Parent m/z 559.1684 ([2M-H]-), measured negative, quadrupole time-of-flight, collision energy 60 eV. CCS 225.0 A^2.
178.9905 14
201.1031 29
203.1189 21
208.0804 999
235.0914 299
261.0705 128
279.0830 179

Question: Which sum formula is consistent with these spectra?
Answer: C13H16N2O3S
Question: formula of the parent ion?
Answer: C26H31N4O6S2-
Question: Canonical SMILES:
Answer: O=C(O)C1CC2CCCCC2N1C(=O)c1cscn1
